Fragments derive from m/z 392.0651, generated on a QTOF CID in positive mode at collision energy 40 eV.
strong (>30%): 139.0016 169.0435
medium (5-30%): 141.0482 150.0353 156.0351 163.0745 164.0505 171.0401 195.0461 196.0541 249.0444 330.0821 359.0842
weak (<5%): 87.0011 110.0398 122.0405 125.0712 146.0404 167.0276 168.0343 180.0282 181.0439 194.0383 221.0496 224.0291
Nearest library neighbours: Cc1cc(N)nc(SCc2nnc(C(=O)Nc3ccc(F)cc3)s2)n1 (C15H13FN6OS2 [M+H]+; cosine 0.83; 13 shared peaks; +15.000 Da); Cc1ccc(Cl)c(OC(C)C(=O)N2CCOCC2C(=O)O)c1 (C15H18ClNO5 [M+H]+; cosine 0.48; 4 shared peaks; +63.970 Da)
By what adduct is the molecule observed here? [M+H]+
Determine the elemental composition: C16H14FN5O2S2
Key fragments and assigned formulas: 169.0435 C7H9N2OS+; 167.0276 C7H7N2OS+; 141.0482 C6H9N2S+; 125.0712 C6H9N2O+; 87.0011 C2H3N2S+
IHD? 12
Resolved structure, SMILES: Cc1nc(SCc2nnc(C(=O)Nc3ccc(F)cc3)s2)nc(O)c1C
Can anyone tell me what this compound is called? N-(4-fluorophenyl)-5-{[(4-hydroxy-5,6-dimethylpyrimidin-2-yl)sulfanyl]methyl}-1,3,4-thiadiazole-2-carboxamide
